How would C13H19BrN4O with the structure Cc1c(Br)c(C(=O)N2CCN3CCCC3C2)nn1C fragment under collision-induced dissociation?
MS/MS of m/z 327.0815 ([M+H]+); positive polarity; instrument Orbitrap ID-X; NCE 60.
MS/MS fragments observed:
strong [over 30%]:
200.965
medium [5 to 30%]:
199.981, 56.049
weak [up to 5%]:
131.944, 125.107, 244.008, 96.080, 97.076, 94.052
